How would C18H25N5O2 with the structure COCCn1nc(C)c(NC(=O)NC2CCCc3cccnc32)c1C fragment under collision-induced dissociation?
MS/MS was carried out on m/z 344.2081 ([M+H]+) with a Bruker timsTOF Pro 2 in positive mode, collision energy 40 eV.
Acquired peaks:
n,m/z,intensidade,atribuição
1,117.0578,8,C8H7N+
2,132.0813,100,C9H10N+
3,149.1079,7,C9H13N2+
4,164.0823,6,C8H10N3O+
5,170.1291,3,C8H16N3O+
6,196.1087,9,C9H14N3O2+
